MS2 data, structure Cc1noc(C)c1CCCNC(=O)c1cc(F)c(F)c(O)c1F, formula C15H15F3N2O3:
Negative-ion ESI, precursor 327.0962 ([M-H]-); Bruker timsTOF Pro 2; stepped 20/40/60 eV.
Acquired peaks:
{"ions": [[327.097, 100, "C15H14F3N2O3-"], [147.007, 38, "C6H2F3O-"], [127.001, 38, "C6HF2O-"], [196.021, 10, "C9H4F2NO2-"], [99.006, 8], [79.000, 7], [145.999, 4, "C6HF3O-"], [106.995, 3], [135.013, 3]]}
